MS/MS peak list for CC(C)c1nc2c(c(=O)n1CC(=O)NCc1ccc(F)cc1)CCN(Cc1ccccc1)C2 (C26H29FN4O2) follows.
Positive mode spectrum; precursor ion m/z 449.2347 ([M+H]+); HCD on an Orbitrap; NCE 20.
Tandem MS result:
91.0541 (84) = C7H7+
232.1084 (81) = C12H14N3O2+
233.1161 (55) = C12H15N3O2+
234.1240 (34) = C12H16N3O2+
324.1709 (43) = C19H22N3O2+
357.1723 (45) = C19H22FN4O2+
449.2347 (999) = C26H30FN4O2+
